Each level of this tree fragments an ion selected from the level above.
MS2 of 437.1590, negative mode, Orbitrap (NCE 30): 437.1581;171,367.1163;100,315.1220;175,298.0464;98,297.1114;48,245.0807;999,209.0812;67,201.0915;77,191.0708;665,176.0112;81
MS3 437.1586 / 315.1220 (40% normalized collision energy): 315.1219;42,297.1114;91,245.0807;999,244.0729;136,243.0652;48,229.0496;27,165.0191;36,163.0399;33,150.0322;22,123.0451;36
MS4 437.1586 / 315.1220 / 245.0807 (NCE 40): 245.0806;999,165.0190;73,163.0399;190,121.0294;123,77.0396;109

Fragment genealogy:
C25H25O7-, minus C7H6O2 gives C18H19O5-, minus C4H6O gives C14H13O4-
What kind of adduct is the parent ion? [M-H]-
Empirical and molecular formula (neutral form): C25H26O7
Classification: Flavones
SMILES: C=C(C)C(O)Cc1c(O)cc(O)c2c(=O)c(CC=C(C)C)c(-c3ccc(O)cc3O)oc12
